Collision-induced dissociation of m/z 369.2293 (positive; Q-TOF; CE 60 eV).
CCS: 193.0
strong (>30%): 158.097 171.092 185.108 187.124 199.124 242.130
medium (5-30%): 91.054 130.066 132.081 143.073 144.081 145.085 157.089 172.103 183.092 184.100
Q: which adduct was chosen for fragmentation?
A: [M+H]+
Q: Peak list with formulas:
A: 242.130 C14H16N3O+; 199.124 C13H15N2+; 187.124 C12H15N2+
Q: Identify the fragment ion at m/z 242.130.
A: C14H16N3O+
Q: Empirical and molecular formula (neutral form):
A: C21H28N4O2
Q: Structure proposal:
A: Cc1ccccc1-n1nc(C)c(CNC(=O)N2CC(O)CC2C2CC2)c1C
